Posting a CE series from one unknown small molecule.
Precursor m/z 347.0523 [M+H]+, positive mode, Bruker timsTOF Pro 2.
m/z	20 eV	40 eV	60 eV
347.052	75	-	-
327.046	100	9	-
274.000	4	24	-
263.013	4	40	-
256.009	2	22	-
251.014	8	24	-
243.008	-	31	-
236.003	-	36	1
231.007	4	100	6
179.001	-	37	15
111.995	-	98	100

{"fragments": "327.046 C13H10ClF2N4O2+; 274.000 C10H4ClF3N3O+; 263.013 C11H5ClFN4O+; 256.009 C10H5ClF2N3O+; 231.007 C10H4ClN4O+", "formula": "C13H10ClF3N4O2", "smiles": "O=C(c1cnn(-c2ncccc2Cl)c1C(F)(F)F)N1CC(O)C1", "name": "1-[1-(3-chloropyridin-2-yl)-5-(trifluoromethyl)-1H-pyrazole-4-carbonyl]azetidin-3-ol"}
